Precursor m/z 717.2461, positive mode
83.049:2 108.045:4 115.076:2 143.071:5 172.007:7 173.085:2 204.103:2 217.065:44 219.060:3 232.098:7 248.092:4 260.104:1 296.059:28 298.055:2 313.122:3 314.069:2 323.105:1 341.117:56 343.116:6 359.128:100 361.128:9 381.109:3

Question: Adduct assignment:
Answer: [2M+H]+
Question: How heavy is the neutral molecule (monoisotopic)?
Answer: 358.1199
Question: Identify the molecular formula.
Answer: C15H22N2O6S
Question: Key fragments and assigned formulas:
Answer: 341.117 C15H21N2O5S+; 296.059 C13H14NO5S+; 172.007 C6H6NO3S+
Question: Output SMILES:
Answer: Oc1ccc(S(=O)(=O)N(C)C)cc1NC(=O)CC(C)(C)CC(=O)O
Question: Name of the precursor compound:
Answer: 4-{[5-(dimethylsulfamoyl)-2-hydroxyphenyl]carbamoyl}-3,3-dimethylbutanoic acid
Question: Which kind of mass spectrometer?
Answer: Bruker timsTOF Pro 2
Question: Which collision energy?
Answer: stepped 20/40/60 eV
Question: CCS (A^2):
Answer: 249.6
